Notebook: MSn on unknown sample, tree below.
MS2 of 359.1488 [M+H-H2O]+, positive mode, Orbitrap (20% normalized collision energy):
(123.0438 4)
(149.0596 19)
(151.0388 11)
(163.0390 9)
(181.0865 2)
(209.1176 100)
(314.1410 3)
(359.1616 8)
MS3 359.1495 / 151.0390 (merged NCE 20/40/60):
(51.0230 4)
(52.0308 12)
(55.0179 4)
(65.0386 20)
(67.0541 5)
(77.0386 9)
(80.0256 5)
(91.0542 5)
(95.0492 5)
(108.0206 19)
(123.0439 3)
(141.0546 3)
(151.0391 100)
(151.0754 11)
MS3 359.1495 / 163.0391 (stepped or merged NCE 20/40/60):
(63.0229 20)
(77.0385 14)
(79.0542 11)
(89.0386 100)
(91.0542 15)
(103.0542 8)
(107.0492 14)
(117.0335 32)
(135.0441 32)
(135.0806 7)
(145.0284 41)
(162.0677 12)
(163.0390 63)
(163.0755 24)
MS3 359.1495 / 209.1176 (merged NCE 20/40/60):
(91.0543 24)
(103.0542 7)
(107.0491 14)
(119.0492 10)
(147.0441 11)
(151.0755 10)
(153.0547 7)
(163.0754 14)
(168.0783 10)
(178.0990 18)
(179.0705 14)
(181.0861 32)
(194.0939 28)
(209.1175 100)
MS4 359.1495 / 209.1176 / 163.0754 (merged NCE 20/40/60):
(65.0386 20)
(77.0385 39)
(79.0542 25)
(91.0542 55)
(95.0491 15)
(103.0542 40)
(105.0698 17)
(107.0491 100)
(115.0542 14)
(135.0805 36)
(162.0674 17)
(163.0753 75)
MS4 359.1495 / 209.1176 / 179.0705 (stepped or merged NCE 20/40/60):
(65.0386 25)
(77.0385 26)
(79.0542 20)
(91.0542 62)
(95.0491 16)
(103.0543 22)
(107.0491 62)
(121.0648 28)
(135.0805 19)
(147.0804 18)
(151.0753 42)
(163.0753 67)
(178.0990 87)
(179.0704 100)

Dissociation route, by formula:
C20H23O6+, minus C12H16O3 gives C8H7O3+
C20H23O6+, minus C11H16O3 gives C9H7O3+
C20H23O6+, minus C8H6O3 gives C12H17O3+, minus C2H6O gives C10H11O2+
C20H23O6+, minus C8H6O3 gives C12H17O3+, minus C2H6 gives C10H11O3+
Q: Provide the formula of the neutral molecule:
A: C20H24O7
Q: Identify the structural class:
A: Benzene and substituted derivatives / Benzoic acids and derivatives
Q: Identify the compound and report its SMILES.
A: COc1cc(C(=O)O)ccc1OC(C)Cc1cc(OC)c(OC)c(OC)c1
